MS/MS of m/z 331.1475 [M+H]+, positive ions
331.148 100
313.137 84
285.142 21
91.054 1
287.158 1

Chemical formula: C18H22N2O2S. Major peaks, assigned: 313.137 C18H21N2OS+; 285.142 C17H21N2S+. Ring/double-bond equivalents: 9. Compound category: Benzenoids > Benzene and substituted derivatives > Aniline and substituted anilines. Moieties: lactone, aniline nitrogen, benzene ring, thiazole. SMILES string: CCCC1CC(C)(c2csc(Nc3ccc(C)cc3)n2)OC1=O. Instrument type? Orbitrap ID-X. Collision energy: 20% (normalized).
